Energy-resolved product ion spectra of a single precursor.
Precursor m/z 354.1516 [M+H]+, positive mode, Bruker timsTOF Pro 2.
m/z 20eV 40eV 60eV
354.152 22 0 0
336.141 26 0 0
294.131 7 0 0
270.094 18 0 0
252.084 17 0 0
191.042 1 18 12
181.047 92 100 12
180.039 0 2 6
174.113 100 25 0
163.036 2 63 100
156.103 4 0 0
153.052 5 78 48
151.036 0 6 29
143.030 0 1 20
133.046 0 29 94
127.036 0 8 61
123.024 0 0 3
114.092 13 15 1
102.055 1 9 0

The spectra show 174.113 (C8H16NO3+) as the strongest signal at low energy, with 163.036 (C10H5F2+) taking its place at high energy.
{"fragments": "336.141 C18H20F2NO3+, 270.094 C13H14F2NO3+, 252.084 C13H12F2NO2+, 181.047 C10H7F2O+, 174.113 C8H16NO3+, 163.036 C10H5F2+, 153.052 C9H7F2+, 151.036 C9H5F2+", "formula": "C18H21F2NO4", "name": "3-{1-[2-(3,4-difluorophenyl)cyclopropyl]-N-(oxan-4-yl)formamido}propanoic acid", "smiles": "O=C(O)CCN(C(=O)C1CC1c1ccc(F)c(F)c1)C1CCOCC1"}
